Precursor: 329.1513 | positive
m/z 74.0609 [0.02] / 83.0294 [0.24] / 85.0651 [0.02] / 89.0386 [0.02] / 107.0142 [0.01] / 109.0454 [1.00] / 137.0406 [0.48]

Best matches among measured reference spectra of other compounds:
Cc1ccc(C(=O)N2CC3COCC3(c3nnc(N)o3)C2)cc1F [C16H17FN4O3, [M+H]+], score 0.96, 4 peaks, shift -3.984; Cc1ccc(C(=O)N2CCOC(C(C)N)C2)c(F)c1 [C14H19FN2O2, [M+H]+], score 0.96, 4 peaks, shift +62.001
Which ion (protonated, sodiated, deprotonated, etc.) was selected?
[M+H]+
Candidate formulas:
C15H21FN2O5 (+1.7 ppm), C10H25ClN6O2S (-2.4 ppm), C15H22ClFN4O (-7.9 ppm); 50 CHNOPSFCl formulas within 10 ppm
Neutral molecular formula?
C15H21FN2O5
Predicted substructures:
alcohol, methoxy, urea, benzene ring, aryl fluoride
Output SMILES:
O1COc2c(CNC(=O)NC(CO)CCOC)cc(F)cc2C1
Instrument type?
Bruker timsTOF Pro 2
CE:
60 eV
Collision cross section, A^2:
171.9
